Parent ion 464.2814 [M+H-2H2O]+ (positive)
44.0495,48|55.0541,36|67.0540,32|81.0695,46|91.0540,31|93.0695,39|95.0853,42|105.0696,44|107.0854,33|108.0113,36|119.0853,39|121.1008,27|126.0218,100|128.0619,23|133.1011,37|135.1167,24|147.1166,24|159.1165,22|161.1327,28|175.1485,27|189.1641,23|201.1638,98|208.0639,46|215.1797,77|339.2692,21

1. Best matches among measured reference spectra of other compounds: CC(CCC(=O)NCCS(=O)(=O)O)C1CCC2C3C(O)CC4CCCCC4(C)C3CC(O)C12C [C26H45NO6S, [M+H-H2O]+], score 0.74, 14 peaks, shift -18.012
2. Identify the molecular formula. C26H45NO6S
3. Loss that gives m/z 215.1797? C10H19NO4S
4. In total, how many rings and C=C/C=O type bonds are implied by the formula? 5
5. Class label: Steroids and steroid derivatives / Bile acids, alcohols and derivatives
6. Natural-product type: Terpenoids > Steroids
7. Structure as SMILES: C(CC(=O)NCCS(=O)(=O)O)C(C)C1CCC2C3C(O)CC4CC(O)CCC4(C)C3CCC12C
8. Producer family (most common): Hominidae
9. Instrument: Orbitrap ID-X, MSn scans merged into one pseudo-MS2
10. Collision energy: stepped or merged NCE 20/30/40/60
